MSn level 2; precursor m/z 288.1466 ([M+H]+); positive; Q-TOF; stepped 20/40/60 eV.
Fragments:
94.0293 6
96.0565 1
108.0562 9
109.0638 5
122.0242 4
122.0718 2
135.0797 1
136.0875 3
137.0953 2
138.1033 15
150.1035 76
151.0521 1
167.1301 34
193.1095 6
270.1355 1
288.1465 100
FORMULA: C14H17N5O2
SMILES: O=C(NCCc1nnc2n1CCCC2)c1ncccc1O
